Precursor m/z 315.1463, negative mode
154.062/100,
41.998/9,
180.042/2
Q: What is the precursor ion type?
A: [M-H]-
Q: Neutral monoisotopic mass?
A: 316.1535
Q: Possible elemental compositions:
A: C16H20N4O3 (+0.1 ppm), C14H22F2N4S (+0.8 ppm), C13H21FN4O4 (-3.5 ppm); 19 CHNOPSFCl formulas within 5 ppm
Q: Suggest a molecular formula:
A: C16H20N4O3
Q: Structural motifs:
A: urea, benzene ring, pyrimidine
Q: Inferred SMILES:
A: CCc1ccc(NC(=O)NCc2cn(C)c(=O)[nH]c2=O)cc1C
Q: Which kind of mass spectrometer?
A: Orbitrap ID-X
Q: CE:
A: 20% (normalized)
